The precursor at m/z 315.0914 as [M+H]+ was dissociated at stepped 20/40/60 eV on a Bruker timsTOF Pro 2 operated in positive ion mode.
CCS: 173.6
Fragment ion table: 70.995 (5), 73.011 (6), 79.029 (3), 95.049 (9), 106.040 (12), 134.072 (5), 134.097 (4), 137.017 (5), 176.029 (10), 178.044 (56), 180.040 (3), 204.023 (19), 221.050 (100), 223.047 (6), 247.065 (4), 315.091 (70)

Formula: C15H14N4O2S. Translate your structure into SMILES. Cc1nc(-c2ncccn2)sc1C(=O)NC(C)c1ccco1.
